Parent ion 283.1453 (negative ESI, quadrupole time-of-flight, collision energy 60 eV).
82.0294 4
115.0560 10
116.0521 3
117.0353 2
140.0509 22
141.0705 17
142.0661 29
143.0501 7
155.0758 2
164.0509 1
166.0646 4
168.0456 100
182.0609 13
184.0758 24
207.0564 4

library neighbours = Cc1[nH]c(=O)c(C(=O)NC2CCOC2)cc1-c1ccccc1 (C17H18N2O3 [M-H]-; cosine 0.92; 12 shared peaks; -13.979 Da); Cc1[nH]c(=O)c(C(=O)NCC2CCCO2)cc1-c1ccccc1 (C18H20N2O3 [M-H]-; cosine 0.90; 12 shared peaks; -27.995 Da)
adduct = [M-H]-
formula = C17H20N2O2
fragments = 184.0758 C12H10NO-, 182.0609 C12H8NO-, 168.0456 C11H6NO-, 142.0661 C10H8N-, 140.0509 C10H6N-
groups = amide; benzene ring; pyridine
smiles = Cc1[nH]c(=O)c(C(=O)NCC(C)C)cc1-c1ccccc1
